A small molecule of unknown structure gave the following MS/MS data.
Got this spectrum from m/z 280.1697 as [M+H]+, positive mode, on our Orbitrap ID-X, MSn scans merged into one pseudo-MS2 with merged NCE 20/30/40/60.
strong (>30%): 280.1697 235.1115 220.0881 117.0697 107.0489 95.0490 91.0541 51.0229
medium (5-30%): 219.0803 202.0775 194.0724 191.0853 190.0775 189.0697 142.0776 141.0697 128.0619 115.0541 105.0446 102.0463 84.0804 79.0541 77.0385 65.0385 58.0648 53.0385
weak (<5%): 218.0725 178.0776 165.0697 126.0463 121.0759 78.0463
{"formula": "C19H21NO", "smiles": "CN(C)CCC=C1c2ccccc2COc2ccccc21", "name": "doxepin"}
